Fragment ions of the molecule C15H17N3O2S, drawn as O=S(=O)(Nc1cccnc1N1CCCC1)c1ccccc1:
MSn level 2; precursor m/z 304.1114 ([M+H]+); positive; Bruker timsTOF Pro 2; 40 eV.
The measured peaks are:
120.0586; 100 | 121.0771; 42 "C7H9N2+" | 108.0692; 32 "C6H8N2+" | 134.0725; 14 "C7H8N3+" | 135.0797; 14 | 119.0614; 12 "C7H7N2+" | 94.0538; 6 "C5H6N2+" | 163.1114; 5
Collision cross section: 165.6
